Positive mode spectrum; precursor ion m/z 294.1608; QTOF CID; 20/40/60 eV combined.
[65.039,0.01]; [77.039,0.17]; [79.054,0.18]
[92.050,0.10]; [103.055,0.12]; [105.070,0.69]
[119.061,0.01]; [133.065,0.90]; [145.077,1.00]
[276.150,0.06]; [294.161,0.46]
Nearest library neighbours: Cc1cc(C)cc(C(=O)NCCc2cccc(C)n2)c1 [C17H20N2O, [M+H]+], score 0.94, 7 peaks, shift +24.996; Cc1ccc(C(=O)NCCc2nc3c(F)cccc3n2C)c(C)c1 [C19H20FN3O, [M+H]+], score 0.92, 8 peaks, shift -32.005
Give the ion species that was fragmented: [M+H]+
Neutral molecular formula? C18H19N3O
Structure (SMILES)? Cc1ccc(C)c(C(=O)NCCc2nc3ccccc3[nH]2)c1
